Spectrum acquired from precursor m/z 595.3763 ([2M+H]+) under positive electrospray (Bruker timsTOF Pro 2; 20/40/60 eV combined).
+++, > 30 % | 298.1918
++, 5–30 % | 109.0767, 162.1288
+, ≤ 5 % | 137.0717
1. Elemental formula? C18H23N3O
2. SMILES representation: n1[nH]c(C)c(CC(=O)N2CCCC2Cc2ccccc2)c1C
